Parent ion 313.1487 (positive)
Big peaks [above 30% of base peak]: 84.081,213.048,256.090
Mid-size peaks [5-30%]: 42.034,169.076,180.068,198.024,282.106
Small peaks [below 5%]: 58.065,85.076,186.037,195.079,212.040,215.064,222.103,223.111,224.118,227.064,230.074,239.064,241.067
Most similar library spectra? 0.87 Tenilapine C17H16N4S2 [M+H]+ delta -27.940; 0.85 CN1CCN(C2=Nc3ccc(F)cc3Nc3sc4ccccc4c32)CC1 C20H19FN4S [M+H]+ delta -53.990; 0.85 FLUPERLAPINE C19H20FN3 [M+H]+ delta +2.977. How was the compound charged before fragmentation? [M+H]+. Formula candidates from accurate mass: C11H19F3N4O3 (+1.6 ppm), C17H20N4S (+1.8 ppm), C14H21FN4OS (-1.9 ppm), C14H27ClFO2P (-2.2 ppm); 16 CHNOPSFCl formulas within 5 ppm. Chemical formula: C17H20N4S. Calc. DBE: 10. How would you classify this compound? Benzodiazepines. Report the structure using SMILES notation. Cc1cc2c(s1)Nc1ccccc1N=C2N1CCN(C)CC1. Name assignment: olanzapine. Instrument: Orbitrap ID-X. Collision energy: NCE 45%.
